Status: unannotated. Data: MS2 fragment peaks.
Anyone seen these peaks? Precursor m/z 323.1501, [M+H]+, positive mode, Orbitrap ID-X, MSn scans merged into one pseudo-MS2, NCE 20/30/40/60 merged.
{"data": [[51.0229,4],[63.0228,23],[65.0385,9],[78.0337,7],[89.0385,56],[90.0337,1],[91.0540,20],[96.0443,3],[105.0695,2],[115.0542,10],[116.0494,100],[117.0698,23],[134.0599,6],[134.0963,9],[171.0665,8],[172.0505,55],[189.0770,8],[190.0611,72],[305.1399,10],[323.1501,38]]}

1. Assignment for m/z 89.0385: C7H5+
2. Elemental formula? C18H18N4O2
3. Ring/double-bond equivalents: 12
4. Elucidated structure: n1[nH]c(C(=O)NC(CO)Cc2ccccc2)cc1-c1ccccn1
